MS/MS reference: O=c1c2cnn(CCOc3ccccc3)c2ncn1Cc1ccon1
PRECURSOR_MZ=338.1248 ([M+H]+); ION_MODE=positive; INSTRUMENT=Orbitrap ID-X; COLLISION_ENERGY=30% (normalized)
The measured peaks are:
strong (>30%): 244.083 [C11H10N5O2+]
medium (5-30%): 93.070 [C7H9+] 121.065 [C8H9O+] 136.051 175.062 [C8H7N4O+] 176.070 193.072 [C8H9N4O2+] 218.068 [C9H8N5O2+] 338.125 [C17H16N5O3+]
weak (<5%): 82.029 [C4H4NO+] 100.039 163.062 [C7H7N4O+] 217.060
